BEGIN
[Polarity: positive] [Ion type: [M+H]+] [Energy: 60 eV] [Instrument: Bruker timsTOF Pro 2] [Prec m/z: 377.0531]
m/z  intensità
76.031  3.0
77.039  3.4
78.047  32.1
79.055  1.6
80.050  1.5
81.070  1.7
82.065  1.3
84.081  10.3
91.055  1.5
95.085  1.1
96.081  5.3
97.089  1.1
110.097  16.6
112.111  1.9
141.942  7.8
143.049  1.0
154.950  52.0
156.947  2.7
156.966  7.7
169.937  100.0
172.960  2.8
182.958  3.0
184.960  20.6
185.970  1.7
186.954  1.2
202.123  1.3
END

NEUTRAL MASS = 376.0456
FORMULA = C14H21BrN2O3S
RDBE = 5
SMILES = COc1ccc(Br)c(S(=O)(=O)N2CCCCC2C(C)N)c1
NAME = 1-[1-(2-bromo-5-methoxybenzenesulfonyl)piperidin-2-yl]ethan-1-amine
